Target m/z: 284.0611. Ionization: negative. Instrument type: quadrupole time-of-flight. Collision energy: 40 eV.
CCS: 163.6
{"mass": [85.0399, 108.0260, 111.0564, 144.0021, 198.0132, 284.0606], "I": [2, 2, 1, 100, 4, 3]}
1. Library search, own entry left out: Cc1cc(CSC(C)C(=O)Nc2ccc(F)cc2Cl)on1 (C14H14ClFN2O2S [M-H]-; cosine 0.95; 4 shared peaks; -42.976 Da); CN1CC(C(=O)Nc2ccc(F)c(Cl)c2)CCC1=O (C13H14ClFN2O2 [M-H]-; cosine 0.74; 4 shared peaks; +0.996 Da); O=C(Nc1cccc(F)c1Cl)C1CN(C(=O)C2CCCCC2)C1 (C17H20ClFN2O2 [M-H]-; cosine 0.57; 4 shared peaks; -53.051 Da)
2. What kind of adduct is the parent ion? [M-H]-
3. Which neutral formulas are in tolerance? C12H13ClFN3O2 (+1.2 ppm), C11H13FN3O3P (+1.8 ppm), C9H11N5O6 (-9.0 ppm); 33 CHNOPSFCl formulas within 10 ppm
4. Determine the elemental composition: C12H13ClFN3O2
5. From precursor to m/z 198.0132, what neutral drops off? C3H6N2O
6. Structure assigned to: N-(3-chloro-4-fluorophenyl)-4-methyl-5-oxopiperazine-2-carboxamide
7. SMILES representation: O=C(Nc1ccc(F)c(Cl)c1)C1CN(C)C(=O)CN1
